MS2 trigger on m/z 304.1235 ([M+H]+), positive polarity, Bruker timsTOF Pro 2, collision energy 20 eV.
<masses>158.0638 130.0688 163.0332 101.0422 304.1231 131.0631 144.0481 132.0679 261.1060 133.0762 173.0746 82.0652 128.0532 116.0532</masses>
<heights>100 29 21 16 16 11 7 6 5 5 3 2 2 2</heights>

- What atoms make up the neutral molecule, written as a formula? C14H17N5OS
- What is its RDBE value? 9
- What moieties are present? lactam; thioether; benzene ring
- Structure, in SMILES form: C1CCCC(SCc2nnnn2-c2ccccc2)C(=O)N1
- Proposed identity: 3-{[(1-phenyl-1H-1,2,3,4-tetrazol-5-yl)methyl]sulfanyl}azepan-2-one
